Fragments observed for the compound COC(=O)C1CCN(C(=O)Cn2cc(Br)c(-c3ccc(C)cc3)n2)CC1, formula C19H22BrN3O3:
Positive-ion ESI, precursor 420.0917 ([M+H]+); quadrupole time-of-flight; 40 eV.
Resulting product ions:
82.0655	802 C5H8N+
142.0871	496 C7H12NO2+
143.0737	180
156.1030	850 C8H14NO2+
170.0845	525 C11H10N2+
249.0026	999 C11H10BrN2+
420.0931	177 C19H23BrN3O3+
CCS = 193.4
